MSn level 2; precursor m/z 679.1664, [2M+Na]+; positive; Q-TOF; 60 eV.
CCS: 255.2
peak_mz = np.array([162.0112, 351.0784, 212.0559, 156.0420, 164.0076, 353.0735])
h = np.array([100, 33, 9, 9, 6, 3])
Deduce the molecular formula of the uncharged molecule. C17H16N2O3S. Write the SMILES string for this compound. COc1ccc(-c2nc(CS(=O)c3cccc(C)c3)no2)cc1.
